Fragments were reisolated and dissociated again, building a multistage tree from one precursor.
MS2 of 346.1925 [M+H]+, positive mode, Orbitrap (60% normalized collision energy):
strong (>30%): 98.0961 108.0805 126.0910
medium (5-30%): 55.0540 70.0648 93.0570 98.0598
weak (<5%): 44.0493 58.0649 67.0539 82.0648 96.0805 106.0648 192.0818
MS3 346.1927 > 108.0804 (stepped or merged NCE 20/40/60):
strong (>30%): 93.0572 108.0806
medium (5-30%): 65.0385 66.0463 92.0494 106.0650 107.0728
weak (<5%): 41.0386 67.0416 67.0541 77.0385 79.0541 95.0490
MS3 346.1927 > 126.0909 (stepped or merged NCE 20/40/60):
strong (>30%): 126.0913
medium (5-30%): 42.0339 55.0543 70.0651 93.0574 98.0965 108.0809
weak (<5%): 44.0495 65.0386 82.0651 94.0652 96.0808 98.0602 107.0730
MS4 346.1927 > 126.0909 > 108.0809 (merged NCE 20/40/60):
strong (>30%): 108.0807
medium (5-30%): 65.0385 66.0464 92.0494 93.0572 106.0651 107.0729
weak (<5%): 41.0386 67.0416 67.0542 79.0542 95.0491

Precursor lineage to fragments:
C19H25FN3O2+ -(C12H15FN2O2)-> C7H10N+
C19H25FN3O2+ -(C12H13FN2O)-> C7H12NO+ -(H2O)-> C7H10N+
formula	C19H24FN3O2
smiles	CN1CCC(C(=O)N2CCCC(c3nc4ccc(F)cc4o3)C2)CC1
name	6-fluoro-2-[1-(1-methylpiperidine-4-carbonyl)piperidin-3-yl]-1,3-benzoxazole
